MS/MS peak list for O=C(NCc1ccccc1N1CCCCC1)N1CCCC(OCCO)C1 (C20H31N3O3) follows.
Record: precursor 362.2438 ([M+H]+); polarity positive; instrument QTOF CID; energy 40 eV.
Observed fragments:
idx,mz,RA,Ion
1,217.134,162,C13H17N2O+
2,174.129,999,C12H16N+
3,172.098,55,C8H14NO3+
4,162.129,98,C11H16N+
5,146.097,66,C10H12N+
6,128.072,89,C6H10NO2+
7,118.066,24,C8H8N+
8,110.061,35,C6H8NO+
9,84.081,47,C5H10N+
